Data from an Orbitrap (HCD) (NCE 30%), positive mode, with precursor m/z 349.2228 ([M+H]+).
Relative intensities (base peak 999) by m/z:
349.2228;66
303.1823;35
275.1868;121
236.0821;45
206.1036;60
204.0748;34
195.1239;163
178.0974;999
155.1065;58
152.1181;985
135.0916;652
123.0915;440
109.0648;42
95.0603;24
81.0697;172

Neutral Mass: 348.2161
Formula: C18H28N4O3
Smiles: CCOC(=O)C1CCC(NC(=O)N2CCC(c3cnn(C)c3)C2)CC1
